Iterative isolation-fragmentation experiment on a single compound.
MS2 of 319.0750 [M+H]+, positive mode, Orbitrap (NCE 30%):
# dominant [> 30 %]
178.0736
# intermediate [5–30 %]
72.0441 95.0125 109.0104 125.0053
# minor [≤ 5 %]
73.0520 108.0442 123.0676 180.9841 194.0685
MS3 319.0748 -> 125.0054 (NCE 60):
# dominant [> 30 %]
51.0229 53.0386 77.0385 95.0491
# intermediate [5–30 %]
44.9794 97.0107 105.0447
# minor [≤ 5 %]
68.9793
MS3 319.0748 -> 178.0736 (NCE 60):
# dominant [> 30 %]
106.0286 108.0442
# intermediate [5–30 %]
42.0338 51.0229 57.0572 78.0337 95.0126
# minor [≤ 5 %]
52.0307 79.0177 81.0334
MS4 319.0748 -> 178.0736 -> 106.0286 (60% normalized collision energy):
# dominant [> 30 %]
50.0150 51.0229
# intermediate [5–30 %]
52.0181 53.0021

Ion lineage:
C15H15N2O4S+ -(C9H10N2O3)-> C6H5OS+
C15H15N2O4S+ -(C6H5O2S)-> C9H10N2O2+ -(C3H6NO)-> C6H4NO+
formula: C15H14N2O4S
smiles: CN(C)c1oc(-c2ccco2)nc1S(=O)(=O)c1ccccc1
